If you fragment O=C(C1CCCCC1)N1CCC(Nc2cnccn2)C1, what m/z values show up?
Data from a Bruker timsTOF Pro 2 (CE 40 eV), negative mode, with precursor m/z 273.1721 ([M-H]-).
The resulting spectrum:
94.041	100	C4H4N3-
135.067	53	C6H7N4-
132.055	47	C7H6N3-
134.072	46	C7H8N3-
126.092	43	C7H12NO-
163.099	42	C8H11N4-
140.107	31	C8H14NO-
245.142	30	C13H17N4O-
93.045	17	C5H5N2-
161.082	14	C8H9N4-
107.062	14	C6H7N2-
273.174	6	C15H21N4O-
271.155	5
152.107	3
133.053	3	C6H5N4-
120.056	2	C6H6N3-
161.073	2
141.075	2
Ion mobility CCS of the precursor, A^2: 173.1
